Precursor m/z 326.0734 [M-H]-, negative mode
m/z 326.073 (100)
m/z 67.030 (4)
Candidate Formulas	C14H18ClN3O2S (-0.5 ppm), C9H19Cl2N7S (+2.2 ppm), C10H16F2N3O5P (+3.4 ppm); 36 CHNOPSFCl formulas within 5 ppm
Formula	C14H18ClN3O2S
Fragments	67.030 C3H3N2-
Groups	sulfonamide, benzene ring, imidazole, aryl chloride
Smiles	Cc1cc(S(=O)(=O)NCCCn2ccnc2)c(C)cc1Cl
Instrument	Orbitrap ID-X
Collision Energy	20% (normalized)
